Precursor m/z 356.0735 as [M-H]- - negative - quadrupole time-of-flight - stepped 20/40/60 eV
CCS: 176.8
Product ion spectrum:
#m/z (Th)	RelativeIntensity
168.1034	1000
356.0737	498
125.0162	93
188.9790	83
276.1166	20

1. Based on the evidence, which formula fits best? C16H20ClNO4S
2. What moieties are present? carboxylic acid, sulfonamide, benzene ring, pyrrolidine, aryl chloride
3. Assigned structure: c1ccc(CS(=O)(=O)N2C(C(=O)O)CC3CCCCC32)c(Cl)c1
4. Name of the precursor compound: 1-[(2-chlorophenyl)methanesulfonyl]-octahydro-1H-indole-2-carboxylic acid
